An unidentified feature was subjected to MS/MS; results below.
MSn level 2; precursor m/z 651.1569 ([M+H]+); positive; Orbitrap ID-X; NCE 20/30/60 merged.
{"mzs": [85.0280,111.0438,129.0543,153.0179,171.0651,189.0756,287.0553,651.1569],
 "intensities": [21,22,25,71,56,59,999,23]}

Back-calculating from [M+H]+, 651.1569 - 1.0073 yields a neutral mass of 650.1496 Da.
Candidate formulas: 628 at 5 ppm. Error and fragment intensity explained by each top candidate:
C41H27ClO6 0.0 ppm, 100%
C30H26N4O13 0.0 ppm, 100%
C29H30O17 +2.0 ppm, 100%
Equal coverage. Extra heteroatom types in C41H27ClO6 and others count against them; C29H30O17 stands (+2.0 ppm, RDBE 15).
Peak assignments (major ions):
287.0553 C15H11O6+, loss of C14H20O11
189.0756 C8H13O5+, loss of C21H18O12
171.0651 C8H11O4+, loss of C21H20O13
153.0179 C7H5O4+, loss of C22H26O13; flavonoid A-ring RDA ion (1,3A+)
Fragmentation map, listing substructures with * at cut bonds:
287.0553 *Oc1cc(O)c2c(=O)cc(-c3ccc(O)c(O)c3)oc2c1
189.0756 *C1OC(C)C(O)C(OC(C)=O)C1O
What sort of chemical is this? Flavonoid glycosides
In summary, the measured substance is CC(=O)OC1C(O)C(C)OC(OC2C(Oc3cc(O)c4c(=O)cc(-c5ccc(O)c(O)c5)oc4c3)OC(C(=O)O)C(O)C2O)C1O, of composition C29H30O17.
